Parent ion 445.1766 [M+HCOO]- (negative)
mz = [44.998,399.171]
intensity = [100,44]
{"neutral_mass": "400.1787", "formula": "C25H24N2O3", "precursor_ion": "C26H25N2O5-", "fragments": "399.171 C25H23N2O3-", "smiles": "CCN1C(=O)c2ccccc2Oc2ccc(C(=O)NCC(C)c3ccccc3)cc21", "name": "10-ETHYL-11-OXO-N-(2-PHENYLPROPYL)-10,11-DIHYDRODIBENZO[B,F][1,4]OXAZEPINE-8-CARBOXAMIDE", "instrument": "Orbitrap ID-X", "collision_energy": "NCE 20%"}
